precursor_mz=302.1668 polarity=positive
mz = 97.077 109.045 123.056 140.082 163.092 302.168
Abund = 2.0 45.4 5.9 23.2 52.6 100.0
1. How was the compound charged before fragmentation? [M+H]+
2. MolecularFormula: C17H20FN3O
3. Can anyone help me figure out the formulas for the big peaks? 163.092 C11H12F+, 140.082 C6H10N3O+, 109.045 C7H6F+
4. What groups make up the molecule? amide; benzene ring; pyrazole; aryl fluoride
5. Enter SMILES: Cc1c(C(=O)NC(c2ccc(F)cc2)C2CCC2)cnn1C
6. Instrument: Bruker timsTOF Pro 2
7. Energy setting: 20 eV
8. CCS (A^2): 170.6
